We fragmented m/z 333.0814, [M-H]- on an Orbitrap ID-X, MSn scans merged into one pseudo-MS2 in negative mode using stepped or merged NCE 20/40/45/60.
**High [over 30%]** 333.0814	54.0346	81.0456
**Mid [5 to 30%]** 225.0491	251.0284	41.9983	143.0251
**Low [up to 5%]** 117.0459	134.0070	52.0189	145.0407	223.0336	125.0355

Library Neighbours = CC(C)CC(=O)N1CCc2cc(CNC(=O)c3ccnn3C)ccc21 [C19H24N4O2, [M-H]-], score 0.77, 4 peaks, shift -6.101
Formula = C18H14N4OS
Diagnostic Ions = 41.9983 = cyanate
Smiles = Cn1nccc1C(=O)Nc1ccc(-c2nc3ccccc3s2)cc1
